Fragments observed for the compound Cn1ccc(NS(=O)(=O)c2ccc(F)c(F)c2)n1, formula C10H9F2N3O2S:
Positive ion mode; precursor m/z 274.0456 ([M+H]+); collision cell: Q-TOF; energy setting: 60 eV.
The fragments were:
big peaks (> 30 %): m/z 96.056
mid-size peaks (5–30 %): m/z 69.045 / 113.021
small peaks (≤ 5 %): m/z 79.029 / 82.040 / 139.023 / 140.030 / 167.043
